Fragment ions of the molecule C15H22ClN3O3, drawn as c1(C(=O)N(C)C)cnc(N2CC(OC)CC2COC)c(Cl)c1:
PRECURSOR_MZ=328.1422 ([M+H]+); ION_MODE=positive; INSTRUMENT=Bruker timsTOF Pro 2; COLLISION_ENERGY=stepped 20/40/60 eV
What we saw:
m_z 111.9955, abundance 4;
m_z 151.0068, abundance 6;
m_z 152.0140, abundance 4;
m_z 153.0223, abundance 11;
m_z 155.0016, abundance 6;
m_z 169.0173, abundance 6;
m_z 181.0177, abundance 14;
m_z 193.0538, abundance 4;
m_z 212.0595, abundance 11;
m_z 221.0485, abundance 11;
m_z 224.0597, abundance 31;
m_z 238.0749, abundance 7;
m_z 253.0749, abundance 4;
m_z 256.0855, abundance 19;
m_z 264.0908, abundance 34;
m_z 296.1169, abundance 81;
m_z 328.1424, abundance 100
